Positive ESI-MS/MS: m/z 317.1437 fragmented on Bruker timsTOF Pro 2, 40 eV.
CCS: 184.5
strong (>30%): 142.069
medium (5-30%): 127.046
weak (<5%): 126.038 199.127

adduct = [M+H]+
neutral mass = 316.1358
candidate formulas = C13H27ClFO3P (-1.9 ppm), C16H20N4OS (+2.0 ppm), C11H15F3N8 (-2.4 ppm), C10H22F2N4O3S (-5.2 ppm), C18H18F2N2O (-7.3 ppm); 43 CHNOPSFCl formulas within 10 ppm
formula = C16H20N4OS
precursor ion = C16H21N4OS+
fragments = 142.069 C7H12NS+; 127.046 C6H9NS+
smiles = Cc1nc(C(C)C)sc1C(C)N(C)C(=O)c1cc(C#N)c[nH]1
